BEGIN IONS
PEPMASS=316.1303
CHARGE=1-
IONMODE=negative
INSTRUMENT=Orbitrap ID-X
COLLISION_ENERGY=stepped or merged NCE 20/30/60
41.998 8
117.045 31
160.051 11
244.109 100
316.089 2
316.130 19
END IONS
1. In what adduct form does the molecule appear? [M-H]-
2. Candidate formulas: C16H19N3O4 (+0.1 ppm), C9H19N9O2S (-2.1 ppm), C11H20ClN7O2 (+2.8 ppm), C10H25Cl2N5O2 (-3.0 ppm), C13H20FN3O5 (-3.5 ppm); 20 CHNOPSFCl formulas within 5 ppm
3. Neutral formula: C16H19N3O4
4. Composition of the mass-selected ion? C16H18N3O4-
5. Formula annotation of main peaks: 244.109 C13H14N3O2-; 160.051 C8H6N3O-; 117.045 C7H5N2-; 41.998 CNO-
6. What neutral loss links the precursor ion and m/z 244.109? C3H4O2
7. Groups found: carboxylic acid, amide, benzene ring, pyrazole
8. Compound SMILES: O=C(O)CCN(CC1CCCO1)C(=O)c1ccc2[nH]ncc2c1
